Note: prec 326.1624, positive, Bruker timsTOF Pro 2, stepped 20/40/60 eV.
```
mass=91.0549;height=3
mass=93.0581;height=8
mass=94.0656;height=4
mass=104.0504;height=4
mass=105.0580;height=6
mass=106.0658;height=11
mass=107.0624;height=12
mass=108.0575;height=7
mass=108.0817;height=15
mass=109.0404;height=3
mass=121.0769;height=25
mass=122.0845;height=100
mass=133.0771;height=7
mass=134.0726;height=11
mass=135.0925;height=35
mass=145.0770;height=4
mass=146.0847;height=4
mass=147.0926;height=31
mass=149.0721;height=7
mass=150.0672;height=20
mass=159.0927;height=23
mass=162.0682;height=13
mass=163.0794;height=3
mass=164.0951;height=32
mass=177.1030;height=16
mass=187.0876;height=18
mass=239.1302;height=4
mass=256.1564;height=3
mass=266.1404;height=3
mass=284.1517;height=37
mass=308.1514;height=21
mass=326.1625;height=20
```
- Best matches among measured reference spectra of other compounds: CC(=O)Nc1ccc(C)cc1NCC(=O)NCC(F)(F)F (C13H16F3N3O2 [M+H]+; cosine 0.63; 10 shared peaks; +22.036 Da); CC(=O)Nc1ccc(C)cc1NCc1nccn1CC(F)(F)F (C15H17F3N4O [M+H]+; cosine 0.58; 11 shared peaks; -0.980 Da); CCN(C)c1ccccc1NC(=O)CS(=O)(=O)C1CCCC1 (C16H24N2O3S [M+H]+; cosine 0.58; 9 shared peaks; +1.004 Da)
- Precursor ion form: [M+H]+
- What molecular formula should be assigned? C17H19N5O2
- What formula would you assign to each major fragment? 284.1517 C15H18N5O+; 135.0925 C8H11N2+; 122.0845 C7H10N2+
- Losses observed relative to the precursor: C2H2O (ketene) to 284.1517
- Functional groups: amide, aniline nitrogen, benzene ring, pyrazole
- Structure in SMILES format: CC(=O)Nc1ccc(C)cc1NCc1cc(-c2cnn(C)c2)no1
- Title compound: N-[4-methyl-2-({[3-(1-methyl-1H-pyrazol-4-yl)-1,2-oxazol-5-yl]methyl}amino)phenyl]acetamide
